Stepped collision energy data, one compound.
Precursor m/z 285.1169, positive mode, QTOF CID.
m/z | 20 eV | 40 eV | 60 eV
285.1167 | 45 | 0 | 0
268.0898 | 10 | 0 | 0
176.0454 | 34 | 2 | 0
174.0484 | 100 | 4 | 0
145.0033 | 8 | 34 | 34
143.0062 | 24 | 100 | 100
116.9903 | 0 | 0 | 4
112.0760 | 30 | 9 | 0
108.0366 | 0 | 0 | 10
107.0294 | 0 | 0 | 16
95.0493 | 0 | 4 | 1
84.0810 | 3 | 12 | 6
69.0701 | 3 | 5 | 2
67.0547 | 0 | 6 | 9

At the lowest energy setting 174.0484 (C8H10ClFN+) is the base peak; at the highest, 143.0062 (C7H5ClF+) is.
Determine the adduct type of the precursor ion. [M+H]+. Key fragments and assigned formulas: 174.0484 C8H10ClFN+, 143.0062 C7H5ClF+, 112.0760 C6H10NO+, 108.0366 C7H5F+, 107.0294 C7H4F+, 84.0810 C5H10N+. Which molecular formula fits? C14H18ClFN2O. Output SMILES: CN(Cc1ccc(F)cc1Cl)C(=O)C1CCCC1N.
